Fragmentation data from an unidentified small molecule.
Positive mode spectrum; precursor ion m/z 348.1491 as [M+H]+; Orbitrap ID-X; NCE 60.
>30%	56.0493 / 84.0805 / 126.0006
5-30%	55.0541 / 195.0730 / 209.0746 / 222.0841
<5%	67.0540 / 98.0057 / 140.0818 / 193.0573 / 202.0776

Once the [M+H]+ adduct is accounted for, M = 348.1491 - 1.0073 = 347.1418 Da.
Taking C16H21N5O2S from the 31 candidates at 5 ppm (+0.7 ppm error, RDBE 9).
Product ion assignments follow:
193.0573 C10H11NOS+, loss of C6H11N4O
56.0493 C3H6N+, loss of C13H16N4O2S
55.0541 C4H7+, loss of C12H15N5O2S
Match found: C16H21N5O2S / C1CCN(C(=O)c2scnc2C)CC1Oc1nccnc1N(C)C
